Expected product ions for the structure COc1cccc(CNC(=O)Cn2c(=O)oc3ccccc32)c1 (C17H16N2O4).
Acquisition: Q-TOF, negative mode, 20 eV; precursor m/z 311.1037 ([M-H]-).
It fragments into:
- Major: 120.0455 [C7H6NO-], 148.0403 [C8H6NO2-], 311.1046 [C17H15N2O4-]
- Moderate: 146.0476
- Minor: 104.0505 [C7H6N-]
